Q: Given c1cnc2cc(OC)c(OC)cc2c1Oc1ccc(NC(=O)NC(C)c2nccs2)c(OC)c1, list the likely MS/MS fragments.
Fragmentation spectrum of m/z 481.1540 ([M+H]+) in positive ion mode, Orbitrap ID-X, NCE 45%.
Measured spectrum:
strong (>30%): 112.0210 [C5H6NS+] 353.1129 [C19H17N2O5+]
medium (5-30%): 129.0476 [C5H9N2S+] 312.1106 [C17H16N2O4+] 327.1339 [C18H19N2O4+] 338.0897 [C18H14N2O5+]
weak (<5%): 155.0269 [C6H7N2OS+]
